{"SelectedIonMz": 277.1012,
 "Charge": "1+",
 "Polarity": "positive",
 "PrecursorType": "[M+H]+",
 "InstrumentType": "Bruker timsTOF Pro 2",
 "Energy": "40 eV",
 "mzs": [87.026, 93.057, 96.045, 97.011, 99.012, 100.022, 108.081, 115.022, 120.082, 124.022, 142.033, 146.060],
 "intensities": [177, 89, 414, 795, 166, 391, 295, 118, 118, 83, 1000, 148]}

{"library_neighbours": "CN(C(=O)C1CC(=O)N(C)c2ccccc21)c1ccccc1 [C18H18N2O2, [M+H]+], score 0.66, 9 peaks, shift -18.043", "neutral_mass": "276.0932", "formula": "C14H16N2O2S", "fragments": "142.033 C6H8NOS+, 100.022 C4H6NS+, 96.045 C5H6NO+", "name": "2-{[(5-methyl-1,2-oxazol-3-yl)methyl]sulfanyl}-N-(4-methylphenyl)acetamide", "smiles": "c1(C)cc(CSCC(=O)Nc2ccc(C)cc2)no1"}
